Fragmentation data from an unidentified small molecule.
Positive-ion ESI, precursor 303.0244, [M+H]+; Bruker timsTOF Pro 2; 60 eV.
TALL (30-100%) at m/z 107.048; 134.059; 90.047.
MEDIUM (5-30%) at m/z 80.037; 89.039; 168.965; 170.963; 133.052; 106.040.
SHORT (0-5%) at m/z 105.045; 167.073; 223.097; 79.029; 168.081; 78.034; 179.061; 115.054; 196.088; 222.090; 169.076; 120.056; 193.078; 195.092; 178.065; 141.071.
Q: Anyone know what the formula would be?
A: C13H11BrN4
Q: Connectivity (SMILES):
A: c1cccc(CNc2cnc3[nH]ncc3c2)c1Br
